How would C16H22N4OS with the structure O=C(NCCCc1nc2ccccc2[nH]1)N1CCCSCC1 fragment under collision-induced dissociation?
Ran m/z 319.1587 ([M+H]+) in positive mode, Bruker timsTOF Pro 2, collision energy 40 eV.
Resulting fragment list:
High at m/z 202.098 [C11H12N3O+] 159.092 [C10H11N2+].
Mid at m/z 118.069 [C5H12NS+].
Low at m/z 101.042 [C5H9S+] 131.061 [C8H7N2+].
Ion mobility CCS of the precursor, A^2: 178.1
